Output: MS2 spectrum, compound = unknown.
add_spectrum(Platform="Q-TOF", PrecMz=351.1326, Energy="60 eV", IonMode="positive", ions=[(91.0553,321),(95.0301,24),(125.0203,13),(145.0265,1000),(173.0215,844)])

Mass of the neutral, [M+H]+ basis: 351.1326 - 1.0073 = 350.1253 Da
Note: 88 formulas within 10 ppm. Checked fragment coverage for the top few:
C15H18F4N2O3 -0.1 ppm, 100%
C13H15FN8O3 +0.6 ppm, 100%
C11H17F3N8S +1.2 ppm, 100%
C18H17F3N2O2 +3.2 ppm, 100%
Fragment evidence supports C18H17F3N2O2 and C15H18F4N2O3 equally; accepted formula C18H17F3N2O2 at +3.2 ppm with RDBE 10.
Fragment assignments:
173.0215 C8H4F3O+, loss of C10H14N2O
145.0265 C7H4F3+, loss of C11H14N2O2
Possible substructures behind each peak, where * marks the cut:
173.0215 *C(=O)c1ccccc1C(F)(F)F
145.0265 *c1ccccc1C(F)(F)F
Everything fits N-benzyl-2-{[2-(trifluoromethyl)phenyl]formamido}propanamide, C18H17F3N2O2, SMILES CC(NC(=O)c1ccccc1C(F)(F)F)C(=O)NCc1ccccc1.
